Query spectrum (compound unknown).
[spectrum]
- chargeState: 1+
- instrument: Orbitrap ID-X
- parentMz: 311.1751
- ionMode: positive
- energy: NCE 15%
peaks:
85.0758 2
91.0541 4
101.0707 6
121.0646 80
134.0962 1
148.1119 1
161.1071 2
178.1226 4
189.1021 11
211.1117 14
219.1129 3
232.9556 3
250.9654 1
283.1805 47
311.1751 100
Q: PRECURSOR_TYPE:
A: [M+H]+
Q: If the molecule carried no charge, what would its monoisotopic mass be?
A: 310.1681
Q: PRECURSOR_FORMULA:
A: C19H23N2O2+
Q: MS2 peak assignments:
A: 283.1805 C18H23N2O+, 189.1021 C11H13N2O+, 121.0646 C8H9O+
Q: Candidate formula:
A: C19H22N2O2
Q: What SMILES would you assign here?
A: COc1cccc(CN2CCN(Cc3ccccc3)C(=O)C2)c1
